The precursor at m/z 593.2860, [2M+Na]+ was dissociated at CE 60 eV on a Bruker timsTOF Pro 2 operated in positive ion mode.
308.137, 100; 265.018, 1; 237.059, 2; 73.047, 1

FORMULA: C16H19N3O2
PRECURSOR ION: C32H38N6NaO4+
FRAGMENTS: 308.137 C16H19N3NaO2+
